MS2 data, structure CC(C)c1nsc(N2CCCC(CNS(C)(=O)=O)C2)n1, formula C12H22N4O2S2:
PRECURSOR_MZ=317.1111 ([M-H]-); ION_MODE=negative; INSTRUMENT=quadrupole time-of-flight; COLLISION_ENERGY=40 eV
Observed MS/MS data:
63.963	8	O2S-
78.986	11	CH3O2S-
91.981	6	CH2NO2S-
93.997	34	CH4NO2S-
109.077	100	C6H9N2-
210.107	22	C10H16N3S-
216.081	22
317.113	19	C12H21N4O2S2-
